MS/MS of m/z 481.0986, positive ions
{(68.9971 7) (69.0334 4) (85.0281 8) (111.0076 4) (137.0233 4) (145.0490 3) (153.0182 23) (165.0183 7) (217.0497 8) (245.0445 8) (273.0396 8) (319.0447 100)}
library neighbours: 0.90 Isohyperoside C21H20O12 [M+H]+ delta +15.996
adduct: [M+H]+
formula: C21H20O13
class: Flavonoids / Flavonoid glycosides
name: myricetin-3-O-hexoside
smiles: O=c1c(OC2OC(CO)C(O)C(O)C2O)c(-c2cc(O)c(O)c(O)c2)oc2cc(O)cc(O)c12
instrument: Orbitrap ID-X, MSn scans merged into one pseudo-MS2
collision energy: NCE 15/20/40/60 merged
